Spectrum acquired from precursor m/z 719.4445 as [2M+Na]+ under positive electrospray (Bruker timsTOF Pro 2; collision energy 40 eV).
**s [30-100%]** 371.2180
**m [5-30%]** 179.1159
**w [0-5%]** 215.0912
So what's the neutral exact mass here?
348.2274
Assigned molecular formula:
C17H28N6O2
Which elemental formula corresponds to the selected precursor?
C34H56N12NaO4+
Determine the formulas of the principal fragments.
179.1159 C8H16N2NaO+
Report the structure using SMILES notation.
CCCN1CCCN(C(=O)Nc2ncn(C3CCCCC3)n2)CC1=O
